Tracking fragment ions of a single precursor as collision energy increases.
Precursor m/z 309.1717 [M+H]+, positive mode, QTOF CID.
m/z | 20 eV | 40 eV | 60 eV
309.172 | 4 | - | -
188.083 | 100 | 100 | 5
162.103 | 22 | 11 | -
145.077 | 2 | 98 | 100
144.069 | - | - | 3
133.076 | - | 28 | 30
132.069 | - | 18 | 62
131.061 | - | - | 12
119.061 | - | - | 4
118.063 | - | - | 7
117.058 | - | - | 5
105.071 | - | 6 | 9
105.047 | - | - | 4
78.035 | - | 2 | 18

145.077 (C9H9N2+) becomes the base peak at high energy, while 188.083 (C10H10N3O+) holds that role at low energy.
fragments	188.083 C10H10N3O+; 162.103 C9H12N3+; 145.077 C9H9N2+; 133.076 C8H9N2+; 132.069 C8H8N2+; 131.061 C8H7N2+
formula	C18H20N4O
smiles	Cc1cccc(CNC(=O)NCCc2cn3ccccc3n2)c1
name	3-(2-{imidazo[1,2-a]pyridin-2-yl}ethyl)-1-[(3-methylphenyl)methyl]urea
